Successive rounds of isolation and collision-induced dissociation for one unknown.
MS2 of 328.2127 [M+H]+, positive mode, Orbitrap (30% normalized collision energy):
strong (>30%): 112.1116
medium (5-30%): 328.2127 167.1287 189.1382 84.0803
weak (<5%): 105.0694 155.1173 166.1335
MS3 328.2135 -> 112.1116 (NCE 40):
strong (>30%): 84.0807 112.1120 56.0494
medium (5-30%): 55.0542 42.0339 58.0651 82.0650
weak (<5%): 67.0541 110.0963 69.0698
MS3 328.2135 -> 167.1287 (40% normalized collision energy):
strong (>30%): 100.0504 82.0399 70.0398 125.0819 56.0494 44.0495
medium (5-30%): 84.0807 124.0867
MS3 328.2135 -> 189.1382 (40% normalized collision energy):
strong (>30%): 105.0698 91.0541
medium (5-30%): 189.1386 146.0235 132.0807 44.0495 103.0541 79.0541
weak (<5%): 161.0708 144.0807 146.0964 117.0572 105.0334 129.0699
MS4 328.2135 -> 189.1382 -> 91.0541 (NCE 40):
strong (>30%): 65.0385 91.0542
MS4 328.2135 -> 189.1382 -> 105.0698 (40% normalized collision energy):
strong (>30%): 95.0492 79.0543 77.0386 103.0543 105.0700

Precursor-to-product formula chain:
C18H26N5O+ -(C11H12N4O)-> C7H14N+
C18H26N5O+ -(C10H11NO)-> C8H15N4+
Molecular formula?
C18H25N5O
Any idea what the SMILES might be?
CCN1CCCC(NC(=O)c2cn(CCc3ccccc3)nn2)C1
